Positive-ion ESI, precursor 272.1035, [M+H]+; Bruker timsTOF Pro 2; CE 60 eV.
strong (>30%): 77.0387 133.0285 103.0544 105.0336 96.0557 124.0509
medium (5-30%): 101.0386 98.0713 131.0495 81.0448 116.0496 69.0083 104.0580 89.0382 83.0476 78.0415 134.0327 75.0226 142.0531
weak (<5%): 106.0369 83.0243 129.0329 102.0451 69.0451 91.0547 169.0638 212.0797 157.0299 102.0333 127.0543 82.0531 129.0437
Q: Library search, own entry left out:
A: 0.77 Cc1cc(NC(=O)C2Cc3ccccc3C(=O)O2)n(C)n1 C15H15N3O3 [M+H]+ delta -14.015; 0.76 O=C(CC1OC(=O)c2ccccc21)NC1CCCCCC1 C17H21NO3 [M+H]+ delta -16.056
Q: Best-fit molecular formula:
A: C14H13N3O3
Q: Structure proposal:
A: Cn1ccc(NC(=O)CC2OC(=O)c3ccccc32)n1
